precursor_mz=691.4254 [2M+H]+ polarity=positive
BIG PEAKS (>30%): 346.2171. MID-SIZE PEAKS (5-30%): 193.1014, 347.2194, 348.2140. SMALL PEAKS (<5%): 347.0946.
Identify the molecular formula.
C16H31N3O3S
Connectivity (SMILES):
CS(=O)(=O)NCC1CCCCN1C(=O)NC1CCCCCCC1
Instrument:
Bruker timsTOF Pro 2
CE:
20 eV
Collision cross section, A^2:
254.8
